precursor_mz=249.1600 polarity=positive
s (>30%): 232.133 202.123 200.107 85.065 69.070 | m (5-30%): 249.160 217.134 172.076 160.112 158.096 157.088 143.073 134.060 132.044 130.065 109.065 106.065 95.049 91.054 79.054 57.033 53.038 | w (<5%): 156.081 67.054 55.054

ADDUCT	[M+H]+
FORMULA	C14H20N2O2
DIAGNOSTIC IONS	91.054 = benzyl/tropylium
SMILES	COC1(CC(=O)Nc2cccc(CN)c2)CCC1
INSTRUMENT	Orbitrap ID-X, MSn scans merged into one pseudo-MS2
COLLISION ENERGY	merged NCE 15/20/40/60
